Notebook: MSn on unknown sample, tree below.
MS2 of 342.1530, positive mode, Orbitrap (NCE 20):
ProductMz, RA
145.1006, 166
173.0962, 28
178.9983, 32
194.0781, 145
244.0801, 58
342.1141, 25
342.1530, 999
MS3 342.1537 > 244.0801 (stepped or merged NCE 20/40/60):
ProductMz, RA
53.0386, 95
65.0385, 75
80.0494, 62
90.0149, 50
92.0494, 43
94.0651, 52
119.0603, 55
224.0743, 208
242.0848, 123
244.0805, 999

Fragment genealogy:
C15H19F3N5O+ -(C6H10O)-> C9H9F3N5+
adduct	[M+H]+
formula	C15H18F3N5O
smiles	Cc1c(N2CCC3(CCO3)CC2)nn2c(C(F)(F)F)nnc2c1C
name	7-[7,8-dimethyl-3-(trifluoromethyl)-[1,2,4]triazolo[4,3-b]pyridazin-6-yl]-1-oxa-7-azaspiro[3.5]nonane
